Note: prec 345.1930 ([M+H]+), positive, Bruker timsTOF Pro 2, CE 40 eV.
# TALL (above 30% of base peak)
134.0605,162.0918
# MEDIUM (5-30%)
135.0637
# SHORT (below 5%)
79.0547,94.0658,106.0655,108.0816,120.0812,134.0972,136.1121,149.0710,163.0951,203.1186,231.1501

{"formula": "C18H24N4O3", "smiles": "Cn1cc(OC2COCC2NC(=O)c2ccn(C)c2C2CCC2)cn1"}
